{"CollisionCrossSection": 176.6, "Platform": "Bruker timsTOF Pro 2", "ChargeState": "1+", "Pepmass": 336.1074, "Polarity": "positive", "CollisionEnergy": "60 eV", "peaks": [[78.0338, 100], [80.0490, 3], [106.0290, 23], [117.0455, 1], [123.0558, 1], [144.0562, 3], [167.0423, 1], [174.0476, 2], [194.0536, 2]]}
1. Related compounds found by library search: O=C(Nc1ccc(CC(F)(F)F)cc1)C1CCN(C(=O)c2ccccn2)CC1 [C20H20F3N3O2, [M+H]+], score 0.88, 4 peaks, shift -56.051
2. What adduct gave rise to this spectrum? [M+H]+
3. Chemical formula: C15H12F3N5O
4. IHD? 11
5. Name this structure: N-(2-{[3-cyano-6-(trifluoromethyl)pyridin-2-yl]amino}ethyl)pyridine-3-carboxamide
6. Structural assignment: N#Cc1ccc(C(F)(F)F)nc1NCCNC(=O)c1cccnc1
